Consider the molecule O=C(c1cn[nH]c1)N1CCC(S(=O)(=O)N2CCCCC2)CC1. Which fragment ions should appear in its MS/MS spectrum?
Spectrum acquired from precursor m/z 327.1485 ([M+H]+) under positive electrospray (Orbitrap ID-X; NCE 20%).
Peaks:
(84.0808,17) | (86.0964,16) | (95.0240,21) | (98.0964,17) | (178.0976,100) | (233.1321,6) | (327.1486,17)
